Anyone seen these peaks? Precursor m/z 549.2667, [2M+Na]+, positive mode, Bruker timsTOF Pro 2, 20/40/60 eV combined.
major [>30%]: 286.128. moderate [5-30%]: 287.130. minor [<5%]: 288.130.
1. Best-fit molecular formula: C12H17N5O2
2. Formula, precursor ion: C24H34N10NaO4+
3. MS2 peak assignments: 286.128 C12H17N5NaO2+
